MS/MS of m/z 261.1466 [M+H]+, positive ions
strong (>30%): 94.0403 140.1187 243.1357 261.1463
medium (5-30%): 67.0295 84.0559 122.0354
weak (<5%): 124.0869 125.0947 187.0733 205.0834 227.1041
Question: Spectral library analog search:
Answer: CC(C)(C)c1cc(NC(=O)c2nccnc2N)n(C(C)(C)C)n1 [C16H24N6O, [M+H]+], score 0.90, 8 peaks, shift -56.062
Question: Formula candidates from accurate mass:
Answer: C12H16N6O (+2.9 ppm), C10H21N4O2P (-3.4 ppm), C14H22F2S (-6.6 ppm), C11H20N2O5 (+8.1 ppm); 13 CHNOPSFCl formulas within 10 ppm
Question: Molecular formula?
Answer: C12H16N6O
Question: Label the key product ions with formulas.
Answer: 243.1357 C12H15N6+, 140.1187 C7H14N3+, 94.0403 C4H4N3+
Question: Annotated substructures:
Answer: amide; pyrazole
Question: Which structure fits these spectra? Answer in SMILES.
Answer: CC(C)(C)c1cc(NC(=O)c2nccnc2N)[nH]n1
Question: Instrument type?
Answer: Bruker timsTOF Pro 2
Question: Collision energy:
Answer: stepped 20/40/60 eV
Question: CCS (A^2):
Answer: 163.3
